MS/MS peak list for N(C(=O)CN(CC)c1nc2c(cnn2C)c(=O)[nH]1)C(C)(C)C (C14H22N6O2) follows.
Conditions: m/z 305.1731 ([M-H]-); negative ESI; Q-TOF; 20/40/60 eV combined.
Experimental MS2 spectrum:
strong (>30%): 305.1736 [C14H21N6O2-] 178.0734 [C7H8N5O-]
medium (5-30%): 203.0452 [C8H5N5O2-] 176.0582 [C7H6N5O-] 206.1051 [C9H12N5O-] 148.0391
weak (<5%): 277.1419 [C12H17N6O2-] 192.0892 [C8H10N5O-]
Ion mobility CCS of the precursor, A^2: 173.9
